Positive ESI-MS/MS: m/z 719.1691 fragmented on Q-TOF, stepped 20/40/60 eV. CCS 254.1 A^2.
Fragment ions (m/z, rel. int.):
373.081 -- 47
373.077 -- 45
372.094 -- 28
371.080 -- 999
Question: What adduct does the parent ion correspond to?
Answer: [2M+Na]+
Question: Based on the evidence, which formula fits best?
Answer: C15H16N4O4S
